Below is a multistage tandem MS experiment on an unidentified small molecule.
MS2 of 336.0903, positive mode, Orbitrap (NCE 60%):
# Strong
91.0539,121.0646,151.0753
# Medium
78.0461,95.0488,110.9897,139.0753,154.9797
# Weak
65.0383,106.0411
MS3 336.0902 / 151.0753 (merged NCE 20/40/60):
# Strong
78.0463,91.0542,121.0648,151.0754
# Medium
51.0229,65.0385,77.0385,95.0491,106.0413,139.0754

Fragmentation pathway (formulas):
C16H18NO5S+, minus C7H7NO3S gives C9H11O2+
1. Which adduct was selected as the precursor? [M+H]+
2. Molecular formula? C16H17NO5S
3. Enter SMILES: COc1ccc(CN(C)C(=O)c2ccc(C(=O)O)s2)c(OC)c1
